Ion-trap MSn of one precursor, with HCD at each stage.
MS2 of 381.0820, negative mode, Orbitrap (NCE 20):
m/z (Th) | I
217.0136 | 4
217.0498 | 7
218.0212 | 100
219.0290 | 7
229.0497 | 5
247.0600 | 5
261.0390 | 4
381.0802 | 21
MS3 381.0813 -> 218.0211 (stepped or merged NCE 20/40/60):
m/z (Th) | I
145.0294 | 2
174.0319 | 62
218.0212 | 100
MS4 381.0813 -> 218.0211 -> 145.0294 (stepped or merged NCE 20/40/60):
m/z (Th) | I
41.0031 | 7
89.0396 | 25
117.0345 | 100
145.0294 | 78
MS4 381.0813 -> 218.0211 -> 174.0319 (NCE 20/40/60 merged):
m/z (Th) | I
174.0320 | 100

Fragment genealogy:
C17H17O10- -(C6H11O5)-> C11H6O5- -(C2HO3)-> C9H5O2-
C17H17O10- -(C6H11O5)-> C11H6O5- -(CO2)-> C10H6O3-
Q: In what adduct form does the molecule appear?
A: [M-H]-
Q: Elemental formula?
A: C17H18O10
Q: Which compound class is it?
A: Carbohydrates and carbohydrate conjugates
Q: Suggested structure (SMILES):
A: O=C(O)c1cc(O)c2cccc(O)c2c1OC1OC(CO)C(O)C(O)C1O
